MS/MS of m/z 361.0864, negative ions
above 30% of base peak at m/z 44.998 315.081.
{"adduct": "[M+HCOO]-", "candidate_formulas": "C16H16N2O3S (+0.1 ppm), C14H18F2N2S2 (+0.8 ppm), C13H20ClF3OS (+2.1 ppm), C13H14F2N2O5 (+3.5 ppm), C11H11F3N6O2 (-4.3 ppm); 34 CHNOPSFCl formulas within 5 ppm", "formula": "C16H16N2O3S", "precursor_ion": "C17H17N2O5S-", "fragments": "315.081 C16H15N2O3S-", "smiles": "Cc1noc(C)c1CC(=O)NCc1cc(-c2ccco2)cs1", "instrument": "Orbitrap ID-X", "collision_energy": "NCE 20%"}
